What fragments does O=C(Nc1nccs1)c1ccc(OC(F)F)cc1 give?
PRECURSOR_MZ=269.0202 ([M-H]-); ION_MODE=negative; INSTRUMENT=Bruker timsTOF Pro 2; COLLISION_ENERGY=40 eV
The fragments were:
minor, ≤ 5 % at m/z 160.027.
intermediate, 5–30 % at m/z 97.995 [C3H2N2S-] 123.025 [C7H4FO-] 143.025 148.021 [C8H3FNO-].
dominant, > 30 % at m/z 191.026 211.033.
CCS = 154.2
